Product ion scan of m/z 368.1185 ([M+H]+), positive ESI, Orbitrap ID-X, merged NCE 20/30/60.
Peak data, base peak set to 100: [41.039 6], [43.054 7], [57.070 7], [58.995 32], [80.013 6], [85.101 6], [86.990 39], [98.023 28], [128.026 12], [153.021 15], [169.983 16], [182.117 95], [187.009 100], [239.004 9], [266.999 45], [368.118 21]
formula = C17H22ClN3O2S
groups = amide; aniline nitrogen; thioether; benzene ring; aryl chloride
smiles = CCCCCCNC(=O)CC1SC(Nc2ccc(Cl)cc2)=NC1=O
